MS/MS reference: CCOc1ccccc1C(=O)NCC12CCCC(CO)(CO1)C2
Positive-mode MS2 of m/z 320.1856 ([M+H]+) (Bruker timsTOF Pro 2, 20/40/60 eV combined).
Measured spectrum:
mz,intensity
77.0394,8
91.0551,11
93.0343,15
93.0708,9
103.0549,11
107.0862,4
119.0858,5
121.0293,79
121.0655,69
131.0497,20
149.0601,100
154.1233,6
155.1071,15
166.0868,24
302.1756,5
320.1863,85
